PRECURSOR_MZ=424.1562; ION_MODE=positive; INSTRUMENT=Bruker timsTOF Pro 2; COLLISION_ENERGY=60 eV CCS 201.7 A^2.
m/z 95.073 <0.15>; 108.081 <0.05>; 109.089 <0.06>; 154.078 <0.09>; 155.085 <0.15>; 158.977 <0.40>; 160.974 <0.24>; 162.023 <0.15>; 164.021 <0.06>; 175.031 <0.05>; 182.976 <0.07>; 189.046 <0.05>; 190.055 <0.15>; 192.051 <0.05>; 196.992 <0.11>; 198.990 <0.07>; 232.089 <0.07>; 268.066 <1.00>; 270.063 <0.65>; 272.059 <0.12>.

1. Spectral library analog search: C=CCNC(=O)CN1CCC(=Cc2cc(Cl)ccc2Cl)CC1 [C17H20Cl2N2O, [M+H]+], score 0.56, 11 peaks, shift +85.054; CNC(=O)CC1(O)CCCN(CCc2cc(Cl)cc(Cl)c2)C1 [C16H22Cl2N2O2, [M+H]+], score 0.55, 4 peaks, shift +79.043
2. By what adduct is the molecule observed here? [M+H]+
3. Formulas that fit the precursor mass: C18H28Cl2FN3O3 (-0.6 ppm), C21H27Cl2N3O2 (+2.1 ppm), C12H29N3O11S (-7.9 ppm), C20H25NO9 (-9.5 ppm); 173 CHNOPSFCl formulas within 10 ppm
4. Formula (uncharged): C21H27Cl2N3O2
5. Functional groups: amide, tertiary amine, benzene ring, piperazine, aryl chloride
6. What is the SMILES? CC(=O)N1CCN(C(=O)C(C)N2CCC(=Cc3cc(Cl)ccc3Cl)CC2)CC1
7. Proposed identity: 1-(4-acetylpiperazin-1-yl)-2-{4-[(2,5-dichlorophenyl)methylidene]piperidin-1-yl}propan-1-one
